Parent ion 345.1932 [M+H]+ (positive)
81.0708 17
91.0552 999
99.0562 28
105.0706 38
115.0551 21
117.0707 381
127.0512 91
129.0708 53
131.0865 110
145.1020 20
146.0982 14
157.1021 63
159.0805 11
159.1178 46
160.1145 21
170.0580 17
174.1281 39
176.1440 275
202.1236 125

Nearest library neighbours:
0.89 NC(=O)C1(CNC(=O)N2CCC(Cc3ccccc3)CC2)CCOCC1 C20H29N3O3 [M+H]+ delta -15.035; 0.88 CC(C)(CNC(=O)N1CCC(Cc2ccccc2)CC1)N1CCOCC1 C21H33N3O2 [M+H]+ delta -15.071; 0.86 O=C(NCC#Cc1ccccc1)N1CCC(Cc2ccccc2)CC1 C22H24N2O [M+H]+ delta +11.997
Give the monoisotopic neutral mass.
344.1848
Possible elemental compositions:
C18H24N4O3 (+3.1 ppm), C14H28F3N2O2P (+5.4 ppm), C13H22F2N8O (-7.4 ppm), C11H29FN6OS2 (+9.0 ppm), C12H29FN4O4S (-10.0 ppm); 41 CHNOPSFCl formulas within 10 ppm
Chemical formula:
C18H24N4O3
Which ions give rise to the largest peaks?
202.1236 C13H16NO+, 176.1440 C12H18N+, 157.1021 C12H13+, 131.0865 C10H11+, 129.0708 C10H9+, 127.0512 C5H7N2O2+, 117.0707 C9H9+, 91.0552 C7H7+
Marker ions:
91.0552 = benzyl/tropylium
Please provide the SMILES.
O=C(NCCN1C(=O)CNC1=O)N1CCC(Cc2ccccc2)CC1
Instrument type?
Bruker timsTOF Pro 2
Which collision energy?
40 eV
Collision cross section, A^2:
190.3
